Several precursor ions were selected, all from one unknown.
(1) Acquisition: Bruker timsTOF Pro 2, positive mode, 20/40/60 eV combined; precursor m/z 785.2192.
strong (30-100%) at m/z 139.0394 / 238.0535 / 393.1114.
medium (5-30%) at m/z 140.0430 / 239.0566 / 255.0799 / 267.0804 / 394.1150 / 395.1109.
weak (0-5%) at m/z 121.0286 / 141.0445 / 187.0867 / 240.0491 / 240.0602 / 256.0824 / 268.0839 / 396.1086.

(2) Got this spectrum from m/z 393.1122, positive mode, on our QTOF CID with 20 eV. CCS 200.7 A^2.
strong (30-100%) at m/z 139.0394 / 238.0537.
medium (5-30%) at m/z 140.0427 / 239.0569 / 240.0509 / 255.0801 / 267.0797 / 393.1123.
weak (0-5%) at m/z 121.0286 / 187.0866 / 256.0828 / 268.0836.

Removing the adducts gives 392.1060 from 785.2192 as [2M+H]+, 392.1049 from 393.1122 as [M+H]+.
1. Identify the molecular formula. C18H20N2O6S
2. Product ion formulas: from the [2M+H]+ precursor, 393.1114 C18H21N2O6S+; 255.0799 C11H15N2O3S+; 238.0535 C11H12NO3S+; 139.0394 C7H7O3+; 121.0286 C7H5O2+
3. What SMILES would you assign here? C(=O)(O)c1cc(CNC(=O)c2ccc3c(c2)CC(C)N3S(C)(=O)=O)oc1C
4. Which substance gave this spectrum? 5-{[(1-methanesulfonyl-2-methyl-2,3-dihydro-1H-indol-5-yl)formamido]methyl}-2-methylfuran-3-carboxylic acid
